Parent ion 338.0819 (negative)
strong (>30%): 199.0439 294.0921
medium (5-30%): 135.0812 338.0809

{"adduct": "[M-H]-", "candidate_formulas": "C14H17N3O5S (+0.8 ppm), C9H18ClN7O3S (+3.4 ppm), C15H19ClN3O2P (-3.4 ppm), C15H10FN7O2 (+3.5 ppm), C16H19Cl2N3O (-4.0 ppm); 87 CHNOPSFCl formulas within 10 ppm", "formula": "C14H17N3O5S", "smiles": "COCCc1ccc(S(=O)(=O)Nc2cnn(C)c2C(=O)O)cc1", "name": "4-[4-(2-methoxyethyl)benzenesulfonamido]-1-methyl-1H-pyrazole-5-carboxylic acid", "instrument": "Bruker timsTOF Pro 2", "collision_energy": "20/40/60 eV combined", "ccs": "172.8"}
